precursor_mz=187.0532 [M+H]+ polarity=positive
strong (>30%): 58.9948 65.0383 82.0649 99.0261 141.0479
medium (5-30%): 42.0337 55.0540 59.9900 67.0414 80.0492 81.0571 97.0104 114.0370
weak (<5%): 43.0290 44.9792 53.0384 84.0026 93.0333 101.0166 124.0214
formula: C7H10N2O2S
fragments: 141.0479 C6H9N2S+; 114.0370 C5H8NS+; 101.0166 C3H5N2S+
neutral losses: CH2O2 (formic acid (or H2O + CO)) to 141.0479
name: 2-amino-5-isopropylthiazole-4-carboxylic acid
smiles: C(C)(C)c1sc(N)nc1C(=O)O
instrument: Orbitrap ID-X
collision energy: NCE 60
